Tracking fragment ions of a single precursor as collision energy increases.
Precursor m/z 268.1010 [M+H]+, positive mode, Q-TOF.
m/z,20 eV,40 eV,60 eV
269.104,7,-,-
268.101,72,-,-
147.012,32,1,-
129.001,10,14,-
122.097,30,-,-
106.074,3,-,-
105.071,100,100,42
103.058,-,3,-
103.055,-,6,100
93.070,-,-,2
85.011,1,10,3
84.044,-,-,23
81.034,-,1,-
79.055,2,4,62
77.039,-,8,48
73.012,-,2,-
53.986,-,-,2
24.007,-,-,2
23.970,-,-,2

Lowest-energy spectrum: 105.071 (C8H9+) on top. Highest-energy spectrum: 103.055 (C8H7+) on top.
Which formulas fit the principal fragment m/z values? 147.012 C5H7O3S+; 129.001 C5H5O2S+; 122.097 C8H12N+; 105.071 C8H9+; 103.055 C8H7+; 84.044 C4H6NO+; 79.055 C6H7+; 77.039 C6H5+. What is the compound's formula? C13H17NO3S. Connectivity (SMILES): O=C(NCCc1ccccc1)C1CCS(=O)(=O)C1.
